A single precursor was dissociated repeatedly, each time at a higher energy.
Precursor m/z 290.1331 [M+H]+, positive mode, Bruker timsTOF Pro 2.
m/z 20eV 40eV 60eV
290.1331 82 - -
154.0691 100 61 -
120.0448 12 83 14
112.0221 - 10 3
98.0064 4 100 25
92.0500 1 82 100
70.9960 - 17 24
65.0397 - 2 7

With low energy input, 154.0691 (C8H12NS+) is the prominent product ion; with high energy input, 92.0500 (C6H6N+) is.
1. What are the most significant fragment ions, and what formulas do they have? 154.0691 C8H12NS+, 120.0448 C7H6NO+, 98.0064 C4H4NS+, 92.0500 C6H6N+
2. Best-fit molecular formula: C15H19N3OS
3. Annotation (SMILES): Cc1ccc(C(=O)NCc2csc(C(C)(C)C)n2)cn1
4. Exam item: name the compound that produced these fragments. N-[(2-tert-butyl-1,3-thiazol-4-yl)methyl]-6-methylpyridine-3-carboxamide
